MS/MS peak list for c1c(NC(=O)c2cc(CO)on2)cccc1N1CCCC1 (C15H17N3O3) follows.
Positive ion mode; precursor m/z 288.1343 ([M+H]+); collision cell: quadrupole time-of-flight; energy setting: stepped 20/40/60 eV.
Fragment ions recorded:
intense: 288.135 [C15H18N3O3+]; 189.102 [C11H13N2O+]; 147.055 [C8H7N2O+]. moderate: 187.087 [C11H11N2O+]; 162.115 [C10H14N2+]; 120.069 [C7H8N2+]; 119.037 [C7H5NO+]. faint: 242.129 [C14H16N3O+]; 161.108 [C10H13N2+]; 161.071 [C9H9N2O+]; 159.056 [C9H7N2O+]; 146.097 [C10H12N+]; 133.076 [C8H9N2+]; 126.019 [C5H4NO3+]; 93.058 [C6H7N+]; 90.034 [C6H4N+].
CCS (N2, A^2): 175.9
